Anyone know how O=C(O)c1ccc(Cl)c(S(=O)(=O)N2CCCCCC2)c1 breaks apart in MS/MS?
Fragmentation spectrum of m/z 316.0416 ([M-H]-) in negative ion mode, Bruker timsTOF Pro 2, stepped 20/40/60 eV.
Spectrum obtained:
```
63.9627 <0.10> [O2S-]
64.9703 <0.05> [HO2S-]
91.0186 <0.03> [C6H3O-]
125.9877 <0.03>
162.0600 <0.70> [C6H12NO2S-]
173.9543 <0.04> [C6H3ClO2S-]
174.9623 <0.06> [C6H4ClO2S-]
272.0525 <1.00> [C12H15ClNO2S-]
316.0438 <0.41> [C13H15ClNO4S-]
```
